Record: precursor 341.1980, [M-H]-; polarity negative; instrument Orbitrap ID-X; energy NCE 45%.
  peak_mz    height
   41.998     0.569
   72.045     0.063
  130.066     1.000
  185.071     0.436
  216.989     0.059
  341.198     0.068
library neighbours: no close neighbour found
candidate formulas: C19H26N4O2 (-0.9 ppm), C11H30N6O4S (+1.0 ppm), C12H23FN10O (+3.6 ppm), C16H27FN4O3 (-4.2 ppm); 17 CHNOPSFCl formulas within 5 ppm
formula: C19H26N4O2
fragments: 185.071 C11H9N2O-, 130.066 C9H8N-, 41.998 CNO-
smiles: CC(=O)N(C)C1CCN(C(=O)NCCc2cccc3[nH]ccc23)CC1
